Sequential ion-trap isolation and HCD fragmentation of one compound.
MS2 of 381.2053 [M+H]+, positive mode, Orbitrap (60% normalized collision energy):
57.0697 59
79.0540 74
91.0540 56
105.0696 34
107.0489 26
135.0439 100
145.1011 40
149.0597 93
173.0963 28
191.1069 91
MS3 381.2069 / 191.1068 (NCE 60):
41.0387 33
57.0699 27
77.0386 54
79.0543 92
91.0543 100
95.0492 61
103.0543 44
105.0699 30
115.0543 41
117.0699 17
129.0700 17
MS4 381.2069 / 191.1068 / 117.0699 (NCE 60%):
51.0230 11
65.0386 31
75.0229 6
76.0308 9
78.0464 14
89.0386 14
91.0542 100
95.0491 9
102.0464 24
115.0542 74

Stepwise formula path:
C24H29O4+, minus C12H14O2 gives C12H15O2+, minus C3H6O2 gives C9H9+
Formula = C24H28O4
Class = Dihydrofurans / Furanones
Smiles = C12C=C3C(=O)OC(=CCCC)C3(CC1)C1C3=C(CCC21)C(=CCCC)OC3=O
Name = Levistilide A
